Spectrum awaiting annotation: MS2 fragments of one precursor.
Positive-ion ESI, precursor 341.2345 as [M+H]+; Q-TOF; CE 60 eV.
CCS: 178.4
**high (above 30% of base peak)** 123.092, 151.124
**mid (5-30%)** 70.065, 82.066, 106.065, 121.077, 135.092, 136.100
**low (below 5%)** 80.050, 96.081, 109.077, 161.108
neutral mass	340.2263
precursor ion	C20H29N4O+
fragments	151.124 C9H15N2+, 136.100 C8H12N2+, 135.092 C8H11N2+, 123.092 C7H11N2+, 121.077 C7H9N2+
formula	C20H28N4O
rdbe	9
groups	amide; aniline nitrogen; benzene ring; pyrazole
smiles	CCc1nn(C)c(CC)c1CNc1ccc2c(c1)CCCN2C(C)=O
